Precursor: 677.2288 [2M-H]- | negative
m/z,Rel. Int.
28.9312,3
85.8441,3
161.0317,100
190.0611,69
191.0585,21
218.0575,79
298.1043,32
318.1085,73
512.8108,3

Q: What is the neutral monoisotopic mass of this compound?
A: 339.1195
Q: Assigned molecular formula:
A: C16H16F3N3O2
Q: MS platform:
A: Bruker timsTOF Pro 2
Q: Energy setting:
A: 60 eV
Q: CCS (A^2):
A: 253.7
